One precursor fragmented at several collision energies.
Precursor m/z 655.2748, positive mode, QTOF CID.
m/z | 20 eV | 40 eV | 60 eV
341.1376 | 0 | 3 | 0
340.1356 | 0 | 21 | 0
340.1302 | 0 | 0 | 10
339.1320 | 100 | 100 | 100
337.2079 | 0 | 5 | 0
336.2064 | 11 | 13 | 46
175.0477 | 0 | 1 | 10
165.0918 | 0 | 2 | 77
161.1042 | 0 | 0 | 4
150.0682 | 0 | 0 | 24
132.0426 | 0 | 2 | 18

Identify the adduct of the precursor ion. [2M+Na]+
Assign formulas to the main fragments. 339.1320 C17H20N2NaO4+, 175.0477 C7H8N2NaO2+, 165.0918 C10H13O2+, 132.0426 C6H7NNaO+
Which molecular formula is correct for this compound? C17H20N2O4
Structure, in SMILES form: COc1ccc(OC)c(C(C)NC(=O)c2cc(C3CC3)on2)c1
